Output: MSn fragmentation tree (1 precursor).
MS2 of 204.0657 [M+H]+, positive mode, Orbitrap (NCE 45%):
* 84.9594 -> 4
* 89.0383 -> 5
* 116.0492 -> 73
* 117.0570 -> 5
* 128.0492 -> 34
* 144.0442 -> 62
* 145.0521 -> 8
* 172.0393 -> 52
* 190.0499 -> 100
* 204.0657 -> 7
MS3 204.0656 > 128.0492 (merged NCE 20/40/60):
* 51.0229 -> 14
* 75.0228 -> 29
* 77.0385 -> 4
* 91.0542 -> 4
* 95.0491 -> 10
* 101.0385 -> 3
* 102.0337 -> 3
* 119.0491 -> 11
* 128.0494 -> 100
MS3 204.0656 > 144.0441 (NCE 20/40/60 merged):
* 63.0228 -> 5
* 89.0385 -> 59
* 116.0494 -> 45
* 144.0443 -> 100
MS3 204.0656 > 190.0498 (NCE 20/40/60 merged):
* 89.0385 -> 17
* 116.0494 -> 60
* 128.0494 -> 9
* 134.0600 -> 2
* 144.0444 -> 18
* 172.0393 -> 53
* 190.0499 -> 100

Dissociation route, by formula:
C11H10NO3+ -(C2H4O3)-> C9H6N+
C11H10NO3+ -(C2H4O2)-> C9H6NO+
C11H10NO3+ -(CH2)-> C10H8NO3+
FORMULA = C11H9NO3
SMILES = COc1c(C(=O)O)cnc2ccccc12
NAME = 4-methoxyquinoline-3-carboxylic acid
